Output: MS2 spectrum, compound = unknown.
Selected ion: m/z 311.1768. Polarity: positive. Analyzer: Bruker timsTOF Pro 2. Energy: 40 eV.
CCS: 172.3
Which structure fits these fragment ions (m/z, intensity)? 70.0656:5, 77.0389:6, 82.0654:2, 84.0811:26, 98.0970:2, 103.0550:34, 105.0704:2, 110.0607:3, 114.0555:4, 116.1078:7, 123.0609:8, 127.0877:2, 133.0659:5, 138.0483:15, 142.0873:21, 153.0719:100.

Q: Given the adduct [M+H]+, what is the neutral mass? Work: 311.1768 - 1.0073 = 310.1695 Da.
Neutral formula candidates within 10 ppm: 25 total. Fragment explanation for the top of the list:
C16H23FN2O3 +0.8 ppm, 100%
C19H22N2O2 +4.5 ppm, 97%
C24H22 -8.5 ppm, 65%
C12H19FN8O +9.5 ppm, 90%
Note: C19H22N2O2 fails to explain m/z 123.0609, but C16H23FN2O3 accounts for it as C8H8F+.
Chosen: C16H23FN2O3. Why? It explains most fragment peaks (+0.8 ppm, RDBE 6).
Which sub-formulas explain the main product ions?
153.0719 C9H10FO+, loss of C7H14N2O2
142.0873 C7H12NO2+, loss of C9H12FNO
138.0483 C8H7FO+, loss of C8H17N2O2
123.0609 C8H8F+, loss of C8H16N2O3
116.1078 C6H14NO+, loss of C10H10FNO2
84.0811 C5H10N+, loss of C11H14FNO3; tetrahydropyridinium (piperidine type)
77.0389 C6H5+, loss of C10H19FN2O3; phenyl
Taken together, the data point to N-[1-(2-fluoro-6-methoxyphenyl)ethyl]-4-methoxypiperidine-1-carboxamide (C16H23FN2O3; COc1cccc(F)c1C(C)NC(=O)N1CCC(OC)CC1).
